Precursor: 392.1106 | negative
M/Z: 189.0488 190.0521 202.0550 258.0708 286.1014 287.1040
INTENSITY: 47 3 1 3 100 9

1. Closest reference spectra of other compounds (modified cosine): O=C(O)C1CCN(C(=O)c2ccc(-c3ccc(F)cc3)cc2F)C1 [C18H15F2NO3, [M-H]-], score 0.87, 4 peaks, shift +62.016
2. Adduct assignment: [M-H]-
3. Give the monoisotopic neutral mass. 393.1181
4. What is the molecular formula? C18H23N3O3S2
5. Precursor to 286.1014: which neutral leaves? C3H6O2S
6. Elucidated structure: CCCS(=O)(=O)N1CCCC1C(=O)Nc1ccc2nc(C3CC3)sc2c1
7. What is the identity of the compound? N-(2-cyclopropyl-1,3-benzothiazol-6-yl)-1-(propane-1-sulfonyl)pyrrolidine-2-carboxamide
8. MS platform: Bruker timsTOF Pro 2
9. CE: 40 eV
10. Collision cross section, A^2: 209.4
